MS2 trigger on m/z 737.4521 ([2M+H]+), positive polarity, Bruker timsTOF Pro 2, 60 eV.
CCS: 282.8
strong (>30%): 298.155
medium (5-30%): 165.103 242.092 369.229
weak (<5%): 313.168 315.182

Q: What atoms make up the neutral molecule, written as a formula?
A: C21H28N4O2
Q: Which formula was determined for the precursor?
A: C42H57N8O4+
Q: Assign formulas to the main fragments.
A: 369.229 C21H29N4O2+; 298.155 C17H20N3O2+; 242.092 C13H12N3O2+; 165.103 C9H13N2O+
Q: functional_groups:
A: amide, benzene ring, pyrazole
Q: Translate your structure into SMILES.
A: CCC(C)n1ncc(C(=O)Nc2cc(C(=O)NCC3CC3)ccc2C)c1C
